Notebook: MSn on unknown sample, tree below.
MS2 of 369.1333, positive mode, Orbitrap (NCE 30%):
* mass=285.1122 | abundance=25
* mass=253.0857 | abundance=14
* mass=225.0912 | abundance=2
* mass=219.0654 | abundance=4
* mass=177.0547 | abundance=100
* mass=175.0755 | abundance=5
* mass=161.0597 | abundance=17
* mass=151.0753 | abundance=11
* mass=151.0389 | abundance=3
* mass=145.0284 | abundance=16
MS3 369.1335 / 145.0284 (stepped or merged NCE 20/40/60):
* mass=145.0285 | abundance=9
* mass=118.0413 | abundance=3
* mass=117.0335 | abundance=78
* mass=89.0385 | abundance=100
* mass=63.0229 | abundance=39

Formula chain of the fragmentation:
C21H21O6+, minus C12H16O4 gives C9H5O2+
1. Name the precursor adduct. [M+H]+
2. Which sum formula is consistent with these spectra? C21H20O6
3. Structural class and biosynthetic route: Shikimates and Phenylpropanoids > Diarylheptanoids > Linear diarylheptanoids
4. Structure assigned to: (1E,4Z,6E)-5-hydroxy-1,7-bis(4-hydroxy-3-methoxyphenyl)hepta-1,4,6-trien-3-one
5. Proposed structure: C(=Cc1ccc(O)c(OC)c1)C(O)=CC(=O)C=Cc1ccc(O)c(OC)c1
